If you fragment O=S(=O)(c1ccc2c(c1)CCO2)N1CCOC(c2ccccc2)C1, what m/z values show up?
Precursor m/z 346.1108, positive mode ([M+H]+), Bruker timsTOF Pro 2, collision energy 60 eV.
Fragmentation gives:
m/z 65.039;10  77.038;10  79.054;4  91.054;100  103.055;9  105.070;11  107.050;7  115.055;22  117.058;24  117.070;4  119.050;64  120.081;2  127.055;4  128.063;11  130.066;33  132.081;46  135.045;20  144.080;2  147.056;2
